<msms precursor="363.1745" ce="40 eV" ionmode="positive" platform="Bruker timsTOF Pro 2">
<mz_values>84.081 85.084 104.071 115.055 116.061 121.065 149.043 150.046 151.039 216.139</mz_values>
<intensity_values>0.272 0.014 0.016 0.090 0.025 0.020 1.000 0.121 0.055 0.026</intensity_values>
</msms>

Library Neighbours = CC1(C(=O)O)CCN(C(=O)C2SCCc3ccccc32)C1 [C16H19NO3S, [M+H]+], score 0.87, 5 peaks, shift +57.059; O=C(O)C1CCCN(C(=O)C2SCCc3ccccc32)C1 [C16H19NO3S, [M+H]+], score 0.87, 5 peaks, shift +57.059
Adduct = [M+H]+
Neutral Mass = 362.1664
Candidate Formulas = C19H26N2O3S (+2.2 ppm), C24H23FO2 (-2.7 ppm), C11H25ClF2N6O3 (+7.6 ppm), C14H24F2N6OS (-7.8 ppm); 73 CHNOPSFCl formulas within 10 ppm
Formula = C19H26N2O3S
Fragments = 149.043 C9H9S+, 115.055 C9H7+, 84.081 C5H10N+
Diagnostic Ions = 84.081 = tetrahydropyridinium (piperidine type)
Smiles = c1ccc2c(c1)CCSC2C(=O)N1CCC(N(CC)CC(=O)O)CC1
